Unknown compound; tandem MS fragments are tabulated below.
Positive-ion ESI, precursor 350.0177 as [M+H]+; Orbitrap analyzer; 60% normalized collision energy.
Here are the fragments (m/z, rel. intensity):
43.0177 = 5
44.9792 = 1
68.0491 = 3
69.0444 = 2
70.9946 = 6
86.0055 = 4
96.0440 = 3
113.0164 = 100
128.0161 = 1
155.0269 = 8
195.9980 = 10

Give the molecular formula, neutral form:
C15H12ClN3OS2
Structure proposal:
CC(=O)Nc1nc(CSc2ccnc3cc(Cl)ccc23)cs1
What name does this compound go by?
N-(4-{[(7-chloroquinolin-4-yl)sulfanyl]methyl}-1,3-thiazol-2-yl)acetamide
